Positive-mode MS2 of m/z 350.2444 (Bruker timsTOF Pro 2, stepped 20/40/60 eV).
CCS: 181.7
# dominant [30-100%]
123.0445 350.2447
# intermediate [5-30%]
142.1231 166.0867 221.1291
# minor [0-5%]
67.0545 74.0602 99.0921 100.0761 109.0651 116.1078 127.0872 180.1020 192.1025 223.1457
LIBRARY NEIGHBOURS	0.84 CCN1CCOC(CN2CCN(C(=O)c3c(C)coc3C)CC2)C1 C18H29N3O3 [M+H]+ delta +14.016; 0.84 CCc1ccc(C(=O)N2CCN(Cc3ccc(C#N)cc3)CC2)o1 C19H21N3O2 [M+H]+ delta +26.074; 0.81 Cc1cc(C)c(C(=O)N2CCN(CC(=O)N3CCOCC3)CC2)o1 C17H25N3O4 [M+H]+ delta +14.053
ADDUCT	[M+H]+
NEUTRAL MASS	349.2365
FORMULA	C19H31N3O3
FRAGMENTS	221.1291 C12H17N2O2+, 192.1025 C11H14NO2+, 166.0867 C9H12NO2+, 142.1231 C8H16NO+, 123.0445 C7H7O2+, 109.0651 C7H9O+, 100.0761 C5H10NO+
SMILES	Cc1cc(C)c(C(=O)N2CCN(CC3CN(C(C)C)CCO3)CC2)o1
NAME	2-{[4-(3,5-dimethylfuran-2-carbonyl)piperazin-1-yl]methyl}-4-(propan-2-yl)morpholine
